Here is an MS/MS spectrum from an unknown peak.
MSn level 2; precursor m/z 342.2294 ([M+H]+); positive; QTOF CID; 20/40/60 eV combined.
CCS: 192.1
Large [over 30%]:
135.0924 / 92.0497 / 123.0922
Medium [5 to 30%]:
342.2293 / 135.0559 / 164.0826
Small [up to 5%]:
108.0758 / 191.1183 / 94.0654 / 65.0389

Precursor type [M+H]+; M(neutral) = 342.2294 - 1.0073 = 341.2221 Da.
Accurate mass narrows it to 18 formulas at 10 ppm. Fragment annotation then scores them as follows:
C19H27N5O +1.7 ppm, 98%
C16H28FN5O2 -1.7 ppm, 98%
C17H32N3O2P -3.2 ppm, 98%
C16H31N5OS -8.2 ppm, 98%
Rather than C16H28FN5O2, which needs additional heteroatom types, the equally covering C19H27N5O is selected (+1.7 ppm, RDBE 9).
Key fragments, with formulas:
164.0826 C8H10N3O+, loss of C11H18N2
135.0924 C8H11N2+, loss of C11H17N3O
135.0559 C7H7N2O+, loss of C12H21N3
123.0922 C7H11N2+, loss of C12H17N3O
92.0497 C6H6N+, loss of C13H22N4O
Substructure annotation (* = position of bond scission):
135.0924 *Cc1cccnc1N(C)C
123.0922 *c1cccnc1N(C)C
92.0497 *Cc1cccnc1*
Note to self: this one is CN(C)c1ncccc1CNC(=O)c1cc(C2CC2)nn1C(C)(C)C, C19H27N5O.
